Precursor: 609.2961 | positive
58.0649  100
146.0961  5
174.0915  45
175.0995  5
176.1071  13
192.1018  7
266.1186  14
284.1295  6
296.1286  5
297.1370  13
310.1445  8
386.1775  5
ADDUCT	[M]+
FORMULA	C37H41N2O6+
PRECURSOR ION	C37H41N2O6+
DIAGNOSTIC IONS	58.0649 = dimethyliminium
CLASS	Organooxygen compounds / Ethers
SMILES	COc1cc2c3cc1Oc1cc(ccc1O)CC1c4c(cc(OC)c(O)c4Oc4ccc(cc4)CC3N(C)CC2)CC[N+]1(C)C
NAME	tubocurarine chloride
INSTRUMENT	Orbitrap ID-X
COLLISION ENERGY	60% (normalized)
